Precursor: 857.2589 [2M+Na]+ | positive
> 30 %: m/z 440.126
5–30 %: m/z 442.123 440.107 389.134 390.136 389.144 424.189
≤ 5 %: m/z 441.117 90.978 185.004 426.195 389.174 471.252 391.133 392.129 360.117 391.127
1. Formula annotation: C22H24ClNO5
2. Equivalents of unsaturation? 11
3. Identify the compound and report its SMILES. c1(C(=O)N2CCCc3c(C(=O)OC)cccc32)cc(Cl)c(OC(C)C)c(OC)c1
4. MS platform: Bruker timsTOF Pro 2
5. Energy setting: stepped 20/40/60 eV
6. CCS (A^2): 285.0
